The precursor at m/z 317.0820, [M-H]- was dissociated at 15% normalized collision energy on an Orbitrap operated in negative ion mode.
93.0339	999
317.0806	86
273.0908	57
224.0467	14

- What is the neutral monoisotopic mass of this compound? 318.0892
- Candidate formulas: C20H14O4 (+0.2 ppm), C18H16F2OS (+0.9 ppm), C8H14F4N6OS (+2.1 ppm), C21H15FS (+4.5 ppm); 38 CHNOPSFCl formulas within 5 ppm
- From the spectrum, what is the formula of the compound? C20H14O4
- Which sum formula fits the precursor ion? C20H13O4-
- Which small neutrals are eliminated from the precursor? CO2 (carbon dioxide) to 273.0908
- Compound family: Benzofurans / Benzofuranones
- What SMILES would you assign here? O=C1OC(c2ccc(O)cc2)(c2ccc(O)cc2)c2ccccc21
- Which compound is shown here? phenolphthalein
